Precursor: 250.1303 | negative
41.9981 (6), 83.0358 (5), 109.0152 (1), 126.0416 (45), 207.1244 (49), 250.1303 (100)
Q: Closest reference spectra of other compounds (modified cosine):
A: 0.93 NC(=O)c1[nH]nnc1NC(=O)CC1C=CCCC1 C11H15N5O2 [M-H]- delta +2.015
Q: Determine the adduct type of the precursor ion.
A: [M-H]-
Q: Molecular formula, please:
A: C11H17N5O2
Q: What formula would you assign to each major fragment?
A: 207.1244 C10H15N4O-, 126.0416 C3H4N5O-, 83.0358 C2H3N4-, 41.9981 CNO-
Q: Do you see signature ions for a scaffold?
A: 41.9981 = cyanate
Q: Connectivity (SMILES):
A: NC(=O)c1n[nH]nc1NC(=O)CCC1CCCC1
Q: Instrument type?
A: Orbitrap ID-X
Q: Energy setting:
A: 20% (normalized)
